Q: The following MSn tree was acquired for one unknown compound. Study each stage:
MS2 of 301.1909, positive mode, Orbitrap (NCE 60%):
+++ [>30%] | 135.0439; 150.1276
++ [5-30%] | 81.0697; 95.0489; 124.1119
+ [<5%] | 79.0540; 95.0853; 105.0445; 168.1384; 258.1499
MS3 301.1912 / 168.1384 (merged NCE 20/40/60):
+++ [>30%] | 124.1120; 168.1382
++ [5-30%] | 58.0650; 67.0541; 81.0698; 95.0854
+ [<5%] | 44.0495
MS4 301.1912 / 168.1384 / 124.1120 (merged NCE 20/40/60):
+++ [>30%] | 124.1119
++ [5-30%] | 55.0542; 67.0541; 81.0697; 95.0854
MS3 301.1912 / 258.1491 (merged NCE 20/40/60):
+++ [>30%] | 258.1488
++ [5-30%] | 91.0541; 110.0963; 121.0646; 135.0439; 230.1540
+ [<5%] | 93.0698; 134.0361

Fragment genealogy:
C18H25N2O2+, minus C2H5N gives C16H20NO2+
1. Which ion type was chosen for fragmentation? [M+H]+
2. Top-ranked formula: C18H24N2O2
3. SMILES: COc1ccccc1C(=O)N1CC(N2CC3CCCC3C2)C1
